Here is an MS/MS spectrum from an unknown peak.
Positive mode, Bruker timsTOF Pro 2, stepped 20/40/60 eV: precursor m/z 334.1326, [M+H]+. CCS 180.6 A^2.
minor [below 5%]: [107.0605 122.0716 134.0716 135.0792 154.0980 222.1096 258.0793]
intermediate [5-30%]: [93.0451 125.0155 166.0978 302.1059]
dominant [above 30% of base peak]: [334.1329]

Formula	C17H20ClN3O2
Smiles	COCc1nc(C)cc(N2CCC(O)C2c2ccc(Cl)cc2)n1
